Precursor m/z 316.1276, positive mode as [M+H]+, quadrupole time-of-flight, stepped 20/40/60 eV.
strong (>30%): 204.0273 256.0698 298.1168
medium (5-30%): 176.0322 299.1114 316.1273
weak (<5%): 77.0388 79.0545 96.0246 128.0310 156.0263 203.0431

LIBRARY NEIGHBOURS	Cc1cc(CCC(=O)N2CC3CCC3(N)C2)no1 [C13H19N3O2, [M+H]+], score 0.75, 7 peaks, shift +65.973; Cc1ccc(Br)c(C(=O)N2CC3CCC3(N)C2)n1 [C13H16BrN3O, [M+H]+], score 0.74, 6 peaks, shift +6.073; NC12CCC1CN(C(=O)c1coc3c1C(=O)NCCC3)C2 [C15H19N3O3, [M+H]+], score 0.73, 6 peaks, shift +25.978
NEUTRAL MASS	315.1195
FORMULA	C14H16F3N3O2
SMILES	c1(=O)c(C(=O)N2CC3CCC3(N)C2)cccn1CC(F)(F)F
